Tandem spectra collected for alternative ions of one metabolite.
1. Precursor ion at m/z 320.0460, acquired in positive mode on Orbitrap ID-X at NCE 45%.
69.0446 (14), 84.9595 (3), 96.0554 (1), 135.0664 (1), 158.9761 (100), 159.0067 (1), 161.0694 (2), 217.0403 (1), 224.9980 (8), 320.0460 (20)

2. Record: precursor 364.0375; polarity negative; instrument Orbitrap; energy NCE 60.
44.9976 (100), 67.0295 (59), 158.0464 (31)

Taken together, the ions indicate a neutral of 319.0387 from 320.0460 as [M+H]+, 319.0393 from 364.0375 as [M+HCOO]-.
Formula	C14H11Cl2N5
Fragments	from the [M+H]+ precursor, 158.9761 C7H5Cl2+; 69.0446 C3H5N2+
Smiles	Clc1ccc(CNc2cc(-n3ccnc3)ncn2)c(Cl)c1
